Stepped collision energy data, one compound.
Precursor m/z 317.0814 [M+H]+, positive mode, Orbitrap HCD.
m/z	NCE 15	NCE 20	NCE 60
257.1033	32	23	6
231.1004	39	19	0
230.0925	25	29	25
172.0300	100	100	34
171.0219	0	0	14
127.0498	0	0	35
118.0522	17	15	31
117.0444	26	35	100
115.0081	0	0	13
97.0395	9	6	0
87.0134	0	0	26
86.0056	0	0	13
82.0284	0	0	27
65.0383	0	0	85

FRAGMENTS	172.0300 C6H8N2O2S+, 171.0219 C6H7N2O2S+, 127.0498 C5H7N2O2+
FORMULA	C13H12N6O2S
SMILES	Cn1c(Sc2nnnn2-c2ccccc2)cc(=O)n(C)c1=O
